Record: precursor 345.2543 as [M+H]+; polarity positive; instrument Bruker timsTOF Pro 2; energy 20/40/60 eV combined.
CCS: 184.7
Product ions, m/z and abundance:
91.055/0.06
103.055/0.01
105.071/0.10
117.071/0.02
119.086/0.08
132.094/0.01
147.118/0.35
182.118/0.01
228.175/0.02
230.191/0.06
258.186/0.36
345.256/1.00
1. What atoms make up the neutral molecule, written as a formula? C21H32N2O2
2. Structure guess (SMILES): c1cc(C(C)C)ccc1CCN1CCC(C(=O)N2CCOCC2)CC1
